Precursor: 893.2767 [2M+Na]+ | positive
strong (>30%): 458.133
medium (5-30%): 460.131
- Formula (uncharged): C18H24F3N3O4S
- Instrument: Bruker timsTOF Pro 2
- Collision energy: stepped 20/40/60 eV
- CCS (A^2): 284.2
